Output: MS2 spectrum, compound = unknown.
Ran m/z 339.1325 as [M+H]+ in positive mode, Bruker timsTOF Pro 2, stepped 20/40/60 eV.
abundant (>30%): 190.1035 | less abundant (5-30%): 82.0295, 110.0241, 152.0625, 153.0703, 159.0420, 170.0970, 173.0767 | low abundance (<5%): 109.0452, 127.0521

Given [M+H]+, one obtains M = 339.1325 - 1.0073 = 338.1252 Da.
Elemental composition C17H17F3N2O2 (+3.0 ppm, RDBE 9), picked from 70 formulas within 10 ppm.
Top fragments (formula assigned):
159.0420 C8H6F3+, loss of C9H12N2O2
110.0241 C5H4NO2+, loss of C12H14F3N
109.0452 C7H6F+, loss of C10H12F2N2O2
The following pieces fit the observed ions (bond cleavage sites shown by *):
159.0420 *C(*)c1ccccc1C(F)(F)F
110.0241 *C(=O)c1cc(C)no1
Structure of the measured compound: 3-methyl-N-{2-[2-(trifluoromethyl)phenyl]cyclopentyl}-1,2-oxazole-5-carboxamide, C17H17F3N2O2, Cc1cc(C(=O)NC2CCCC2c2ccccc2C(F)(F)F)on1.
